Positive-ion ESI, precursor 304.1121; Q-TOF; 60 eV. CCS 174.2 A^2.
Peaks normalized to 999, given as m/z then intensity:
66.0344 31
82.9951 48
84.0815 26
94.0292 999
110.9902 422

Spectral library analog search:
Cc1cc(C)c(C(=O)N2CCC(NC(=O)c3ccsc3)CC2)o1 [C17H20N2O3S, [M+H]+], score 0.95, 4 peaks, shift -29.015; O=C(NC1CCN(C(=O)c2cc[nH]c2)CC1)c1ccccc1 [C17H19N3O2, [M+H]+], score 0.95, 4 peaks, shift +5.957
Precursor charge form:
[M+H]+
Molecular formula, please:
C15H17N3O2S
Precursor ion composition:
C15H18N3O2S+
Annotate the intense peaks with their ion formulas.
110.9902 C5H3OS+; 94.0292 C5H4NO+; 82.9951 C4H3S+
Groups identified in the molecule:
amide; piperidine; thiophene
What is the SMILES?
O=C(NC1CCN(C(=O)c2cc[nH]c2)CC1)c1ccsc1
